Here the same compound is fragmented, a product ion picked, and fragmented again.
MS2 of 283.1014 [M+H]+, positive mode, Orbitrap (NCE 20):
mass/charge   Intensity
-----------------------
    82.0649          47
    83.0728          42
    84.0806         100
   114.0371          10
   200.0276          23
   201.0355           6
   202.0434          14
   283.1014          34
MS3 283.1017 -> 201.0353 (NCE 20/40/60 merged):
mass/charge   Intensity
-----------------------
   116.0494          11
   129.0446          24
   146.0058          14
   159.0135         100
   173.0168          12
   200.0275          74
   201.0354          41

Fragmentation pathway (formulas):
C15H15N4S+ -(C5H8N)-> C10H7N3S+
FORMULA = C15H14N4S
SMILES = N#Cc1ccc(-c2csc(NN=C3CCCC3)n2)cc1
NAME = Remodelin
